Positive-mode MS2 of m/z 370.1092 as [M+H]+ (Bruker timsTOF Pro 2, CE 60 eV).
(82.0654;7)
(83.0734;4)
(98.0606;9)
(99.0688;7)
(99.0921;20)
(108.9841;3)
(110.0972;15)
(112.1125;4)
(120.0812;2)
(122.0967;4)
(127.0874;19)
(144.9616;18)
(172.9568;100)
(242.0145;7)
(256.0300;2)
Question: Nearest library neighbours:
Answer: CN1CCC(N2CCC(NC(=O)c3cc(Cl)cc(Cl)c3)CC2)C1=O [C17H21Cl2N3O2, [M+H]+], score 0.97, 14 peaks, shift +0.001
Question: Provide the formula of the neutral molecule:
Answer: C17H21Cl2N3O2
Question: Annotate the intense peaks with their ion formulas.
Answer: 242.0145 C11H10Cl2NO+, 172.9568 C7H3Cl2O+, 144.9616 C6H3Cl2+, 127.0874 C6H11N2O+, 110.0972 C7H12N+, 99.0921 C5H11N2+, 99.0688 C5H9NO+, 98.0606 C5H8NO+
Question: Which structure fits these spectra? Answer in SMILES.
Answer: CN1CCC(N2CCC(NC(=O)c3cc(Cl)ccc3Cl)CC2)C1=O
